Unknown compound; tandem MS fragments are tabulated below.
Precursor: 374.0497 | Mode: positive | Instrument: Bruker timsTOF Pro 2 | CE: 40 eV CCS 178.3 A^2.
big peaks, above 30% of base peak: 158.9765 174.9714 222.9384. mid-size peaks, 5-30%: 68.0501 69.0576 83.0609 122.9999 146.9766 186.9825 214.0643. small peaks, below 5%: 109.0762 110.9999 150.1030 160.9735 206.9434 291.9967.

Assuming [M+H]+, subtracting the adduct gives 374.0497 - 1.0073 = 373.0424 Da for the neutral.
Formula: C15H17Cl2N3O2S, +1.5 ppm, RDBE 8 (one of 158 candidates at 10 ppm).
Fragment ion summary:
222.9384 C7H5Cl2O2S+, loss of C8H13N3
214.0643 C8H12N3O2S+, loss of C7H6Cl2
158.9765 C7H5Cl2+, loss of C8H13N3O2S
122.9999 C7H4Cl+, loss of C8H14ClN3O2S
83.0609 C4H7N2+, loss of C11H11Cl2NO2S
69.0576 C4H7N+, loss of C11H11Cl2N2O2S
68.0501 C4H6N+, loss of C11H12Cl2N2O2S
We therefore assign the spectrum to n1cc(C)cn1C1CCN(S(=O)(=O)c2c(Cl)ccc(C)c2Cl)C1, a compound of formula C15H17Cl2N3O2S.
